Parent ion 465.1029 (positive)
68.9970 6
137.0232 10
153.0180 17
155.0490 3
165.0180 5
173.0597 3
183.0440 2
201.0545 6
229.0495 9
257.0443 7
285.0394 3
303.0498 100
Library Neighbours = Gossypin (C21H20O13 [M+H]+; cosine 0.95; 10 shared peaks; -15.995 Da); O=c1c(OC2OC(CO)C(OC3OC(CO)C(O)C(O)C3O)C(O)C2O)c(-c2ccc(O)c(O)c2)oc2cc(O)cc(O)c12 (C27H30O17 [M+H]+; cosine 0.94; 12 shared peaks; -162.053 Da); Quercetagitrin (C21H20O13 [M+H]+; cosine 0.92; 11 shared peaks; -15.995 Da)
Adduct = [M+H]+
Candidate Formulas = C13H22ClFN4O11 (-0.3 ppm), C21H20O12 (+0.3 ppm), C20H23F3O5S2 (+3.7 ppm); 206 CHNOPSFCl formulas within 5 ppm
Formula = C21H20O12
Fragments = 303.0498 C15H11O7+; 257.0443 C14H9O5+; 165.0180 C8H5O4+; 153.0180 C7H5O4+; 68.9970 C3HO2+
Np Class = Shikimates and Phenylpropanoids / Flavonoids
Smiles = O=c1c(O)c(-c2ccc(O)c(O)c2)oc2cc(OC3OC(CO)C(O)C(O)C3O)cc(O)c12
Name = Quercimeritrin
Reported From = Salix purpurea, Salix pentandroides, Salix caprea and others
Instrument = Orbitrap ID-X, MSn scans merged into one pseudo-MS2
Collision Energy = merged NCE 20/30/40/60
